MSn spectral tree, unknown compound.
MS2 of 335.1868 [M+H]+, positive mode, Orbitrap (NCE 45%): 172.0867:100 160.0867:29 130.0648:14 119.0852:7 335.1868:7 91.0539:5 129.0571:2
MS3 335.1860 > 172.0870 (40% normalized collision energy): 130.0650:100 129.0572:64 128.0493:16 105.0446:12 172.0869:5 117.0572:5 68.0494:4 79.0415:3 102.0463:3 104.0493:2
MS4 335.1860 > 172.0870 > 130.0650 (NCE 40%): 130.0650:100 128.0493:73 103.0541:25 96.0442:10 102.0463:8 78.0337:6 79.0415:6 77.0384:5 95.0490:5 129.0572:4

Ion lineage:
C20H23N4O+ -(C10H13NO)-> C10H10N3+ -(CH2N2)-> C9H8N+
1. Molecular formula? C20H22N4O
2. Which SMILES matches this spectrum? CCC(C(=O)NCc1cc(-c2ccccn2)nn1C)c1ccccc1
